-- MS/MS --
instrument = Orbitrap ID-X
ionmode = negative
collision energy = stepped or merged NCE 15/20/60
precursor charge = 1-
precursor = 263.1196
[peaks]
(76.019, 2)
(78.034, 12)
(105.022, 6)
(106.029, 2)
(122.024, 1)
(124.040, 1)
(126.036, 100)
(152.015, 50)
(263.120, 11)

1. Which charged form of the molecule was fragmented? [M-H]-
2. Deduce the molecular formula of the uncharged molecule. C14H17FN2O2
3. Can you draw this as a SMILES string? c1ccc(F)c2nc(NCC3(O)CCCCC3)oc12
